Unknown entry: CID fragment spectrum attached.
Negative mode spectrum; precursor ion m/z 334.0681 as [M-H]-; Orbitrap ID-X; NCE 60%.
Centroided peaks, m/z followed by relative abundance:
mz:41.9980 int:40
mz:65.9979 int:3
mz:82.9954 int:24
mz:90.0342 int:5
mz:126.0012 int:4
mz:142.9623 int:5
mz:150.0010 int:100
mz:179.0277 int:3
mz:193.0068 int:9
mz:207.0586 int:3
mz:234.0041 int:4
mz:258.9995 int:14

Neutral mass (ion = [M-H]-): 334.0681 + 1.0073 = 335.0754 Da.
Mass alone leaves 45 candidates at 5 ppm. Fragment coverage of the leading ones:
C12H15F2N3O4S +0.7 ppm, 89%
C14H19ClFNO3S -1.3 ppm, 84%
C17H18ClNO2S +2.1 ppm, 83%
C15H17N3O2S2 -2.5 ppm, 100%
C15H14FN3O3S +4.1 ppm, 89%
Looks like C15H17N3O2S2 is the answer: fragments fit, -2.5 ppm, RDBE 9.
My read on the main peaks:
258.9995 C12H7N2OS2-, loss of C3H9NO
234.0041 C11H8NOS2-, loss of C4H8N2O
193.0068 C8H5N2O2S-, loss of C7H11NS
150.0010 C7H4NOS-, loss of C8H12N2OS
126.0012 C5H4NOS-, loss of C10H12N2OS
82.9954 C4H3S-, loss of C11H13N3O2S
41.9980 CNO-, loss of C14H16N2OS2; cyanate
Fragment-to-structure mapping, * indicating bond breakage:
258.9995 *c1c(NC(=O)c2cccs2)sc2c1CCN(*)C2
126.0012 *NC(=O)c1cccs1
82.9954 *c1cccs1
All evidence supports C15H17N3O2S2 with the connectivity O=C(Nc1sc2c(c1C(N)=O)CCN(CC)C2)c1cccs1.
